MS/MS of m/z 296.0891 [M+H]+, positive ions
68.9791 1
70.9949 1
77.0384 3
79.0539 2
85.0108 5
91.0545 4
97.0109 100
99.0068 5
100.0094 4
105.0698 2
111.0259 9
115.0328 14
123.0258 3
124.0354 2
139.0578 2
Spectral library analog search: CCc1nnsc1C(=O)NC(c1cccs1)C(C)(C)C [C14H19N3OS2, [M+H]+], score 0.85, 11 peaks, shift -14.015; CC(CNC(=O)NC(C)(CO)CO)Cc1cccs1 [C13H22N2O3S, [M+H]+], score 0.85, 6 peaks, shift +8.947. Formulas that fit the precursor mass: C13H17N3OS2 (+1.8 ppm), C9H18Cl2F3N3 (-3.9 ppm), C14H18NO2PS (+7.6 ppm); 45 CHNOPSFCl formulas within 10 ppm. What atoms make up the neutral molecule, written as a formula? C13H17N3OS2. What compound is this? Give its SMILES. CCc1nnsc1C(=O)NC(c1cccs1)C(C)C. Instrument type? Bruker timsTOF Pro 2. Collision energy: 60 eV. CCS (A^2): 167.1.
